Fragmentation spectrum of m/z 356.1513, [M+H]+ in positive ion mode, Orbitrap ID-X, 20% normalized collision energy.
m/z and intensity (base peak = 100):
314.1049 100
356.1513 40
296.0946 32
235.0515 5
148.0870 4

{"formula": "C18H18FN5O2", "groups": "amide, benzene ring, pyrazole, aryl fluoride", "smiles": "CC(C)N(C(=O)c1nn(-c2ccc(F)cc2)ccc1=O)c1cnn(C)c1"}
